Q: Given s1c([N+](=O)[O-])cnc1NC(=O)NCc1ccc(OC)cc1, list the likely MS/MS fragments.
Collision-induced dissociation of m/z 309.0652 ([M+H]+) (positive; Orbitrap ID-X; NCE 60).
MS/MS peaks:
strong (>30%): 121.065 [C8H9O+]
medium (5-30%): 78.046 [C6H6+] 91.054 [C7H7+] 95.049 [C6H7O+]
